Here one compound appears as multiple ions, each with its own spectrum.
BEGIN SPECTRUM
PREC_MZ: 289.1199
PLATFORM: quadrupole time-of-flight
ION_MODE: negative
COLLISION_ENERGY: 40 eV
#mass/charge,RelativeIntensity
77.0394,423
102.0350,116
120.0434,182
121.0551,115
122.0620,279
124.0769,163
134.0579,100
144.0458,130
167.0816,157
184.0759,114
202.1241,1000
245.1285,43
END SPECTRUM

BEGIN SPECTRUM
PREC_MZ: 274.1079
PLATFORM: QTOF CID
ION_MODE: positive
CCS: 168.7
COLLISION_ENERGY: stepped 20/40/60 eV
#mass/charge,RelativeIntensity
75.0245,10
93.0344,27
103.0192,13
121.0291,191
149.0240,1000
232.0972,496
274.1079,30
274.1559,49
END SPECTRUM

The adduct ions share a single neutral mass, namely 290.1272 from 289.1199 as [M-H]-, 290.1272 from 274.1079 as [M+H-NH3]+.
Question: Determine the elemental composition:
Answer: C15H18N2O4
Question: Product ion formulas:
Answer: from the [M-H]- precursor, 202.1241 C13H16NO-; 167.0816 C8H11N2O2-; 124.0769 C7H10NO-; 122.0620 C7H8NO-; 77.0394 C6H5-
Question: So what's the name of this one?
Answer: 4-[2-(carbamoylmethyl)piperidine-1-carbonyl]benzoic acid
Question: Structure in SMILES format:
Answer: NC(=O)CC1CCCCN1C(=O)c1ccc(C(=O)O)cc1
